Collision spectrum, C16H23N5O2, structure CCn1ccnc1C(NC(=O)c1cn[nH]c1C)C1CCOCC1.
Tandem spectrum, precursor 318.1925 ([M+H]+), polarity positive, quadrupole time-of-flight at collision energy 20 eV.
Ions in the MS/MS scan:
109.0401  2% "C5H5N2O+"
163.1235  11% "C10H15N2+"
175.1234  4% "C11H15N2+"
193.1339  100% "C11H17N2O+"
210.1606  5% "C11H20N3O+"
318.1932  84% "C16H24N5O2+"
CCS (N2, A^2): 180.7
